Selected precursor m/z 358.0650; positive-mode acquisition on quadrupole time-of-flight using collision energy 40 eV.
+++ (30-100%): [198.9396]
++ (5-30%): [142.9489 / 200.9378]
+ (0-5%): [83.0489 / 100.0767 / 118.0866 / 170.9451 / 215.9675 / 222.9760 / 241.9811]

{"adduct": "[M+H]+", "neutral_mass": "357.0576", "formula": "C15H20BrNO4", "smiles": "CC(C)Oc1cc(Br)ccc1C(=O)NC(C)C(C)C(=O)O", "name": "3-{[4-bromo-2-(propan-2-yloxy)phenyl]formamido}-2-methylbutanoic acid"}
